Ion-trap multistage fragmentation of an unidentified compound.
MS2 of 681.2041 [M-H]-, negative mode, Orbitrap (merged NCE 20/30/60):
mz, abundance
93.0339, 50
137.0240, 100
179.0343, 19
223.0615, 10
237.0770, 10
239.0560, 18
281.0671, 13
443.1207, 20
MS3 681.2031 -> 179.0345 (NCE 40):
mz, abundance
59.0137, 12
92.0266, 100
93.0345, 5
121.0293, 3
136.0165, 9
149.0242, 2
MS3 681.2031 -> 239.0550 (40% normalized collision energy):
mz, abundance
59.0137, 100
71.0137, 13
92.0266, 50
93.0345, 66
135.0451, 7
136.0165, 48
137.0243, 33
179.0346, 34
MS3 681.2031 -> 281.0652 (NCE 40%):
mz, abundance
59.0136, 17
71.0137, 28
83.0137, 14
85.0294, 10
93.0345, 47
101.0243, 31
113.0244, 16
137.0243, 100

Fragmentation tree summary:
C31H37O17- -(C22H30O13)-> C9H7O4-
C31H37O17- -(C20H26O11)-> C11H11O6-
C31H37O17- -(C18H24O10)-> C13H13O7-
1. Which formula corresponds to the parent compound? C31H38O17
2. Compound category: Phenylpropanoids and polyketides > Cinnamic acids and derivatives > Hydroxycinnamic acids and derivatives
3. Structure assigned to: Tenuifoliside A
4. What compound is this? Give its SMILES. COc1cc(C=CC(=O)OC2C(O)C(CO)OC2(CO)OC2OC(COC(=O)c3ccc(O)cc3)C(O)C(O)C2O)cc(OC)c1OC
